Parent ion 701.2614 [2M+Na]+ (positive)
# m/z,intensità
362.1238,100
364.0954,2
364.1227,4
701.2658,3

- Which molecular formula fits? C14H21N5O3S
- Which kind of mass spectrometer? Bruker timsTOF Pro 2
- Collision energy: 20 eV
- CCS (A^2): 252.9
